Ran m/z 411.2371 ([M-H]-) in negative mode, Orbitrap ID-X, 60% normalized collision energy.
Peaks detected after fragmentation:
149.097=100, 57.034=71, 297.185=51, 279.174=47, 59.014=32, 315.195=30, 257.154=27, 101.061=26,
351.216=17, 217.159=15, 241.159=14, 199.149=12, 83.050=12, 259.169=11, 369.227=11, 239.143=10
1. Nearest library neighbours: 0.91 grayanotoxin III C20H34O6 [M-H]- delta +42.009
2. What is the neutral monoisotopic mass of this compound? 412.2461
3. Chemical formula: C22H36O7
4. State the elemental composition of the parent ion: C22H35O7-
5. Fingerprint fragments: 59.014 = acetate or sugar cross-ring ion
6. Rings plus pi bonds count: 5
7. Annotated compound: Grayanotoxin i
8. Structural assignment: CC(=O)OC1C2CCC3C(C)(O)C4CC(O)C(C)(C)C4(O)C(O)CC13CC2(C)O
9. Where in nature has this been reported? Eubotryoides grayana, Rhododendron luteum, Rhododendron decorum, Pieris japonica and others
